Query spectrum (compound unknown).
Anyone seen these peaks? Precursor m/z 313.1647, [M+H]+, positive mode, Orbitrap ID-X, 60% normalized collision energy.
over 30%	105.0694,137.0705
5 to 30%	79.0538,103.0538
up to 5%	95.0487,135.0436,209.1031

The [M+H]+ assignment implies a neutral mass of 313.1647 - 1.0073 = 312.1574 Da.
18 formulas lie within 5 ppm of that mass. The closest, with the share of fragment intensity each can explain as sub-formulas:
C10H17FN10O +1.1 ppm, 96%
C12H21ClN8 -1.1 ppm, 95%
C17H20N4O2 -3.9 ppm, 100%
Scoring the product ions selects C17H20N4O2 (mass error -3.9 ppm, RDBE 10).
Taking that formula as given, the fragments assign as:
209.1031 C9H13N4O2+, loss of C8H8
105.0694 C8H9+, loss of C9H12N4O2
103.0538 C8H7+, loss of C9H14N4O2
79.0538 C6H7+, loss of C11H14N4O2
Fragment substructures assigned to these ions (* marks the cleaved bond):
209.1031 *NC(=O)c1cc(N2CCOCC2)ncn1
105.0694 *C(C)c1ccccc1
103.0538 *C(C)c1ccccc1
79.0538 *c1ccccc1
Best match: CC(NC(=O)c1cc(N2CCOCC2)ncn1)c1ccccc1 [C17H20N4O2]
